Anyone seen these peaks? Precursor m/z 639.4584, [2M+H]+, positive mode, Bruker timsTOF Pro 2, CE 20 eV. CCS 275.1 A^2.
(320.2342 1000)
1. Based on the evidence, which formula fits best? C18H29N3O2
